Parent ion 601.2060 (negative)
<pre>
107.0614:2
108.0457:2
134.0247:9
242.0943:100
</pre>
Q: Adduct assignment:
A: [2M-H]-
Q: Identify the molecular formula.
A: C15H15N3O4
Q: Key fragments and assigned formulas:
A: 242.0943 C13H12N3O2-, 134.0247 C7H4NO2-
Q: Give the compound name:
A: 2-[3-(1-cyclopropyl-1H-pyrazole-4-amido)phenoxy]acetic acid
Q: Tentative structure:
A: O=C(O)COc1cccc(NC(=O)c2cnn(C3CC3)c2)c1
Q: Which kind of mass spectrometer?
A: Bruker timsTOF Pro 2
Q: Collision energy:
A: 60 eV
Q: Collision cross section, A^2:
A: 226.3
